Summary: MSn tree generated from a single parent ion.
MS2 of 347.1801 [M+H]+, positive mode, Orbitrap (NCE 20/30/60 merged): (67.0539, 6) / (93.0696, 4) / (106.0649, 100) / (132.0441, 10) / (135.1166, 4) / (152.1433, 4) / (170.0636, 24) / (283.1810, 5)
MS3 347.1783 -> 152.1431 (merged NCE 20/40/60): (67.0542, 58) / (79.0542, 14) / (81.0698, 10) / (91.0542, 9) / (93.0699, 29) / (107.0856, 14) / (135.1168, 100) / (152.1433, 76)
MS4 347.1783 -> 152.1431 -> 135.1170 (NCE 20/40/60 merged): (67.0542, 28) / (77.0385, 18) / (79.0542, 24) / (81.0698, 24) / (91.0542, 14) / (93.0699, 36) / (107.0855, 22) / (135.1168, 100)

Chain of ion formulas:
C19H27N2O2S+ -(C9H9NO2S)-> C10H18N+ -(H3N)-> C10H15+
- MolecularFormula: C19H26N2O2S
- Deduced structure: C12CC(NC(=O)Nc3ccccc3C[S+](C)[O-])C(C1)C1CCCC21
